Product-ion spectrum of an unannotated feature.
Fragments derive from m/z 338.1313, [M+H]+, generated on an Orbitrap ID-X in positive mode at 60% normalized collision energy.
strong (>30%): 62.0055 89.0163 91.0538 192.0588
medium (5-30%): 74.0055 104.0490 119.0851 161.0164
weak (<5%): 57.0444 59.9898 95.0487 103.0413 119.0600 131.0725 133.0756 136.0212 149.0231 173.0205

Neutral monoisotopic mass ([M+H]+): 338.1313 - 1.0073 = 337.1240 Da
Within 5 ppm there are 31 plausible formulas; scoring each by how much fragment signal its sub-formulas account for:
C14H19F4N3S +1.3 ppm, 96%
C9H17F2N9OS -1.4 ppm, 98%
C12H16FN9S +2.0 ppm, 98%
C19H19N3OS -2.6 ppm, 98%
Equally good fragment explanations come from C19H19N3OS and C12H16FN9S. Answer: C19H19N3OS, with -2.6 ppm error and RDBE 12.
Interpretation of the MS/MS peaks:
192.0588 C9H10N3S+, loss of C10H10O
161.0164 C8H5N2S+, loss of C11H15NO
119.0851 C9H11+, loss of C10H9N3OS
91.0538 C7H7+, loss of C12H13N3OS; benzyl/tropylium
Putative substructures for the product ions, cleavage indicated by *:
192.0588 *N(C)c1nnc(-c2ccccc2)s1
161.0164 *c1nnc(-c2ccccc2)s1
119.0851 *C(CC)c1ccccc1
91.0538 *C(*)c1ccccc1
So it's CCC(C(=O)N(C)c1nnc(-c2ccccc2)s1)c1ccccc1, which fits C19H19N3OS.
Record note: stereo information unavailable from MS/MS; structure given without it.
